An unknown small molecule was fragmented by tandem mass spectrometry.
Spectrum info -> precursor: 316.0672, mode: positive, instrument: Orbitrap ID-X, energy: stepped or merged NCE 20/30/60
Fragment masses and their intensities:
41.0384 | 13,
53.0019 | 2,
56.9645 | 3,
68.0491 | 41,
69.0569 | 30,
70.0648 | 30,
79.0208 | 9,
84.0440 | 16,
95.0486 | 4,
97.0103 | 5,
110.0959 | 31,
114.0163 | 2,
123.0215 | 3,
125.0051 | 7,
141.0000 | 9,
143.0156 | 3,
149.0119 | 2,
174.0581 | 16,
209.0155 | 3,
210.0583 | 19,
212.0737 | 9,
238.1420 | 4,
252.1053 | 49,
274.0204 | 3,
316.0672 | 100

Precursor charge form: [M+H]+
Which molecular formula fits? C13H17NO4S2
Molecular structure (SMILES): O=S(=O)(c1ccccc1)C1CCN(S(=O)(=O)C2CC2)C1
